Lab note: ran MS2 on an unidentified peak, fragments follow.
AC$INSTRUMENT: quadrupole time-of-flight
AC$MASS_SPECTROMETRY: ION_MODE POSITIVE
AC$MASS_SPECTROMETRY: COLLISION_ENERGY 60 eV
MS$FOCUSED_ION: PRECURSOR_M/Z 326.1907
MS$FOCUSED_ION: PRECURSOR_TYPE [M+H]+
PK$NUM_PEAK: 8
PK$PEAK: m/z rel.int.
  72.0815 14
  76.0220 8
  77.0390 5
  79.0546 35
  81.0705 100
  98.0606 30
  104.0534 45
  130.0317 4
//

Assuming [M+H]+, what neutral mass results? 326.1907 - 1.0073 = 325.1834 Da.
Mass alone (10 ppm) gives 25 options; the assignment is C16H27N3O2S, error +3.2 ppm, RDBE 5.
Interpreting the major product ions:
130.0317 C5H8NOS+, loss of C11H20N2O
104.0534 C4H10NS+, loss of C12H18N2O2
98.0606 C5H8NO+, loss of C11H20N2OS
81.0705 C6H9+, loss of C10H19N3O2S
79.0546 C6H7+, loss of C10H21N3O2S
77.0390 C6H5+, loss of C10H23N3O2S
76.0220 C2H6NS+, loss of C14H22N2O2
72.0815 C4H10N+, loss of C12H18N2O2S
Output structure O=C(NC1CCC(C(=O)N2CCSCC2)CC1)N1CCCC1, formula C16H27N3O2S.
